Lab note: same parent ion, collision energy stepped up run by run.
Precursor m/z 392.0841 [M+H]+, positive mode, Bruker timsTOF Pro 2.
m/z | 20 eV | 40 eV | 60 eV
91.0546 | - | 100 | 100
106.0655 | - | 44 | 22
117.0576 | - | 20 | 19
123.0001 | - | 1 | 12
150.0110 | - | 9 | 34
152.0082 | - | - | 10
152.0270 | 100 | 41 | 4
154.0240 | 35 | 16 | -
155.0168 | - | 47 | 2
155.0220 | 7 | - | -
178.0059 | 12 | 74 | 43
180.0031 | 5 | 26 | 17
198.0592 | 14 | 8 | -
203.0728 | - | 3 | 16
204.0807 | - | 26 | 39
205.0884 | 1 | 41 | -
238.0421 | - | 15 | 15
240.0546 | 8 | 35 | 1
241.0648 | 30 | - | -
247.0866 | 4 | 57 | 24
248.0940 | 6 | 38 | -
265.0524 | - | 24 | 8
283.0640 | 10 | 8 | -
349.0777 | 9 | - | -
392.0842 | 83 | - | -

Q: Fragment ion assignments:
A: 265.0524 C16H10ClN2+, 247.0866 C16H11N2O+, 198.0592 C9H12NO2S+, 178.0059 C9H5ClNO+, 155.0168 C7H7O2S+, 150.0110 C8H5ClN+, 117.0576 C8H7N+, 106.0655 C7H8N+
Q: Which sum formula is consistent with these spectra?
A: C18H18ClN3O3S
Q: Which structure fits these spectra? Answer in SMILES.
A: CN(C)S(=O)(=O)c1cccc(CNC(=O)c2[nH]c3ccccc3c2Cl)c1
